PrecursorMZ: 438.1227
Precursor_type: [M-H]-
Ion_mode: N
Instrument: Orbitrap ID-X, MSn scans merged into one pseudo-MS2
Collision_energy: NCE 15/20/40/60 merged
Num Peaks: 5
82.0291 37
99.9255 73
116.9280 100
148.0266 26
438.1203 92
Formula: C23H22ClN3O4
Smiles: Cc1onc(-c2ccccc2Cl)c1C(=O)Nc1ccc2c(c1)OCC(C)(C)C(=O)N2C
